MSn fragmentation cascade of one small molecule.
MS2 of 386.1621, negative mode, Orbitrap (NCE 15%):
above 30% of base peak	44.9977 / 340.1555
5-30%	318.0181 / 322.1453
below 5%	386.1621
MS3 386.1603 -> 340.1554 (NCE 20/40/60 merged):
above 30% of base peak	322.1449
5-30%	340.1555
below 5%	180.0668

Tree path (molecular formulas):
C21H24NO6- -(CH2O2)-> C20H22NO4-
1. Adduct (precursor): [M+HCOO]-
2. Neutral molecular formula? C20H23NO4
3. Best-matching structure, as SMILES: C1(O)(CNC(=O)c2cc(OC)cc(OC)c2)CCc2ccccc2C1
